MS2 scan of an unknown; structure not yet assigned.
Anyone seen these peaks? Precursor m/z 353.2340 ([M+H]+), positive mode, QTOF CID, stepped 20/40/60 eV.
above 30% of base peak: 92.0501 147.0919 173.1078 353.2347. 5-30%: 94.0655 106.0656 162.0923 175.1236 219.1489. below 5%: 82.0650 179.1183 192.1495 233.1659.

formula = C21H28N4O
smiles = N1(Cc2cccnc2)CCC(NC2CCCOC2c2ccncc2)CC1
name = 1-[(pyridin-3-yl)methyl]-N-[(2R,3S)-2-(pyridin-4-yl)oxan-3-yl]piperidin-4-amine
